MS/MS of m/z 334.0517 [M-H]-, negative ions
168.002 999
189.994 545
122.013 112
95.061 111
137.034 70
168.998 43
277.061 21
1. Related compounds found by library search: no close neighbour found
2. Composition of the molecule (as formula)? C14H11ClFN5O2
3. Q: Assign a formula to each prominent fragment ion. 137.034 C6H5N2O2-; 95.061 C5H7N2-
4. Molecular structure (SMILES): c1(F)c(Cl)cccc1-n1cc(C(=O)NC(CC#C)C(N)=O)nn1
5. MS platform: Bruker timsTOF Pro 2
6. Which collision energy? 40 eV
7. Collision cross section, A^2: 184.8
